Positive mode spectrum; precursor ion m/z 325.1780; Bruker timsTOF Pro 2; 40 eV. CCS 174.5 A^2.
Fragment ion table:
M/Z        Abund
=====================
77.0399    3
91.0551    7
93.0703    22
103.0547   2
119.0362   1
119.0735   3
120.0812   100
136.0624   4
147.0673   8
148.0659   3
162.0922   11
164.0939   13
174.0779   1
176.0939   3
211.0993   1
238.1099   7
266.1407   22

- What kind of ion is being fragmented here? [M+H]+
- What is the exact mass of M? 324.1699
- Identify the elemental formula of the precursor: C17H21N6O+
- Write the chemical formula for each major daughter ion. 266.1407 C15H16N5+; 164.0939 C7H10N5+; 162.0922 C10H12NO+; 120.0812 C8H10N+; 93.0703 C7H9+
- Neutral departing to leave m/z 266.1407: C2H5NO
- Which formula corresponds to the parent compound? C17H20N6O
- Functional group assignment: amide; aniline nitrogen; benzene ring; imidazole; pyrimidine
- Canonical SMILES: CCn1cnc2c(NCc3ccc(CNC(C)=O)cc3)ncnc21
- What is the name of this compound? N-[(4-{[(9-ethyl-9H-purin-6-yl)amino]methyl}phenyl)methyl]acetamide
